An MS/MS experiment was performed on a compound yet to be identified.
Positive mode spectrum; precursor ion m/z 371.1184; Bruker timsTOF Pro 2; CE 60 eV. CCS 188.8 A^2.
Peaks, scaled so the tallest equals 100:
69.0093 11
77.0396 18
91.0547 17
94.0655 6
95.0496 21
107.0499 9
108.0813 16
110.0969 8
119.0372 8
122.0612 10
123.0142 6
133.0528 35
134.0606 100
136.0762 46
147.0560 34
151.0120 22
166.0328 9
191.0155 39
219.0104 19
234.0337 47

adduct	[M+H]+
formula	C18H18N4O3S
groups	methoxy; urea; benzene ring; furan
smiles	COc1ccc(-c2nnc(NC(=O)N3CCCc4occc4C3)s2)cc1
